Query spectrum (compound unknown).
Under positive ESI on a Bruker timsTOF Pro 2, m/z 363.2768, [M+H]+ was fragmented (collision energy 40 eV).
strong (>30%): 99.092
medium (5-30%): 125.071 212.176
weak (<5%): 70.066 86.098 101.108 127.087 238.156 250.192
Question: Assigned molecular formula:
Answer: C20H34N4O2
Question: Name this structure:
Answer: N-[2-(cyclohex-1-en-1-yl)ethyl]-4-[2-oxo-2-(piperidin-1-yl)ethyl]piperazine-1-carboxamide
Question: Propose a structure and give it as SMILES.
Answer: C1C=C(CCNC(=O)N2CCN(CC(=O)N3CCCCC3)CC2)CCC1
